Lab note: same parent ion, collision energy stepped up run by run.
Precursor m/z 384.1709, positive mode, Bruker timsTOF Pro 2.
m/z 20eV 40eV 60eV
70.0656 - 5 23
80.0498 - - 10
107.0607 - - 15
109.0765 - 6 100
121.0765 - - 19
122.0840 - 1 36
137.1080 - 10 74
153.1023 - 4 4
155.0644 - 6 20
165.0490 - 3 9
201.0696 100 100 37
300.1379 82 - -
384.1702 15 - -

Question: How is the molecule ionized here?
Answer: [M+H]+
Question: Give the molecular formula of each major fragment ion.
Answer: 300.1379 C13H22N3O3S+; 155.0644 C7H11N2S+; 137.1080 C8H13N2+; 122.0840 C7H10N2+; 121.0765 C7H9N2+; 109.0765 C6H9N2+; 107.0607 C6H7N2+; 80.0498 C5H6N+
Question: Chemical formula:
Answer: C16H25N5O4S
Question: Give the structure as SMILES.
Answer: CCc1nn(C)c(CC)c1S(=O)(=O)N1CC(OC)CC1c1nc(C)no1
